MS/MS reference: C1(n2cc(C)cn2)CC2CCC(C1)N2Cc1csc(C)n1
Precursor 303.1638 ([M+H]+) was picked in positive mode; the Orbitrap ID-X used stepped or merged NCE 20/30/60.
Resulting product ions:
| m/z | Height | label |
| --- | --- | --- |
| 303.1637 | 0.73 | C16H23N4S+ |
| 221.1107 | 1.00 | C12H17N2S+ |
| 130.0317 | 0.05 |  |
| 112.0211 | 0.92 | C5H6NS+ |
| 70.9946 | 0.20 |  |
